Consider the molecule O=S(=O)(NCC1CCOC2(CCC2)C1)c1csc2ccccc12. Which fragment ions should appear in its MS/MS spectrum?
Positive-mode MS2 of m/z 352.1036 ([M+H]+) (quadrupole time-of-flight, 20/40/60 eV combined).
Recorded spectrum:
Mass         norm. int. %
-------------------------
67.055       8.6
77.039       25.2
79.055       28.2
89.039       27.6
91.055       14.0
93.071       41.2
95.086       37.2
109.102      13.9
121.011      18.4
121.102      22.9
133.011      65.5
138.128      13.2
139.112      17.2
140.108      13.2
149.006      65.0
155.131      27.8
196.973      100.0
225.999      36.9
334.094      7.2
352.104      30.0
